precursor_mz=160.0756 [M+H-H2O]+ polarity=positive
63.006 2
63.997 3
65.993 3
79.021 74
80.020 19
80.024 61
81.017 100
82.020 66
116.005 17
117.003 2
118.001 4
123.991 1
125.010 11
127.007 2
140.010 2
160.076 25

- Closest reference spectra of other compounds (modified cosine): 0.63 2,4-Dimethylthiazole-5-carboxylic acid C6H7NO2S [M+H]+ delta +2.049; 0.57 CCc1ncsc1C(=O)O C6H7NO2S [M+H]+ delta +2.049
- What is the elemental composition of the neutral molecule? C10H11NO2
- Identified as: 1,2,3,4-tetrahydroisoquinoline-5-carboxylic acid
- Suggested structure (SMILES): C1Cc2c(cccc2C(=O)O)CN1
- Which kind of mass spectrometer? Orbitrap ID-X
- CE: NCE 20%
